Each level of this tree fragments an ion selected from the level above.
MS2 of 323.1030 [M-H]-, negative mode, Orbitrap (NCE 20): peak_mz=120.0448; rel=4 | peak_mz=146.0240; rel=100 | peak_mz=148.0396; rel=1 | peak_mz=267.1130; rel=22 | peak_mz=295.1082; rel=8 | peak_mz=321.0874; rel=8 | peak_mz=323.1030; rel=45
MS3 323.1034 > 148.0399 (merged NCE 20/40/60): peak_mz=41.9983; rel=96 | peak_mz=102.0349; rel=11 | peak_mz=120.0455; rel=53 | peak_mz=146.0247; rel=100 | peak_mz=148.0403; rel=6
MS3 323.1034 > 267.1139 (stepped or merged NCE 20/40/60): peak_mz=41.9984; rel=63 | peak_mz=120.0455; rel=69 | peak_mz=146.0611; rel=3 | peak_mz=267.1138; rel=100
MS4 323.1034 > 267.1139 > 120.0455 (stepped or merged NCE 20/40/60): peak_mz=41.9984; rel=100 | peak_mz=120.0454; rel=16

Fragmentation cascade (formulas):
C18H15N2O4- -(C10H9NO2)-> C8H6NO2-
C18H15N2O4- -(C2O2)-> C16H15N2O2- -(C9H9NO)-> C7H6NO-
{"formula": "C18H16N2O4", "name": "2,2'-ethane-1,2-diylbis(3-hydroxy-2,3-dihydro-1H-isoindol-1-one)", "smiles": "O=C1c2ccccc2C(O)N1CCN1C(=O)c2ccccc2C1O"}
